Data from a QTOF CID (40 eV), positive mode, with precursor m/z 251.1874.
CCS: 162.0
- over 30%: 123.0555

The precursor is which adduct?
[M+H]+
Formulas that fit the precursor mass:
C10H23FN4O2 (-1.5 ppm), C13H22N4O (+3.0 ppm), C11H27N2O2P (-3.6 ppm), C12H26O5 (+8.4 ppm); 5 CHNOPSFCl formulas within 10 ppm
Top-ranked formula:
C13H22N4O
Which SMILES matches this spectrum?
CCCN(C(=O)c1cnn(C)c1C)C1CCNC1
